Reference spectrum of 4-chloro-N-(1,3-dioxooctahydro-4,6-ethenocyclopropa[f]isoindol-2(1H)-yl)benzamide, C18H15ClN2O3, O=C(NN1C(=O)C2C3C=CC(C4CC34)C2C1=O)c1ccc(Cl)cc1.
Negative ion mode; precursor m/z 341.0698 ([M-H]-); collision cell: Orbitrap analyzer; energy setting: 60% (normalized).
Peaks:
dominant (above 30% of base peak): 96.008 [C4H2NO2-] | intermediate (5-30%): 188.071 [C11H10NO2-] 249.006 [C11H6ClN2O3-]
